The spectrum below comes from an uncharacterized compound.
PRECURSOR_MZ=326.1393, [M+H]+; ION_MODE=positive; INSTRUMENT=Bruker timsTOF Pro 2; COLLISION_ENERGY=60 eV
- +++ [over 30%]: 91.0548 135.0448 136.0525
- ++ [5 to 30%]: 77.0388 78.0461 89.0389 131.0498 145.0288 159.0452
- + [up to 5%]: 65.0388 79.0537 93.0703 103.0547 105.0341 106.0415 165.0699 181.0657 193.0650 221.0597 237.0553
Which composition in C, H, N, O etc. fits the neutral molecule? C19H19NO4
Enter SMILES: COc1cccc(CN(C)C(=O)c2cc3ccccc3o2)c1OC
